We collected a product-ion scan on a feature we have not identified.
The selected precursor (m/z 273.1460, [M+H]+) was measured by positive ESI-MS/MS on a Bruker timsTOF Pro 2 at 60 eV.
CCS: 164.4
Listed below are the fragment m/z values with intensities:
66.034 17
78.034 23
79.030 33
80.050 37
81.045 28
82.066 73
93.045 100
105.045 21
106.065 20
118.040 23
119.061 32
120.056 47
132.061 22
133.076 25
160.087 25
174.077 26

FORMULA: C13H16N6O
SMILES: NC(=O)C1CCN(c2cncc(-n3cccn3)n2)CC1
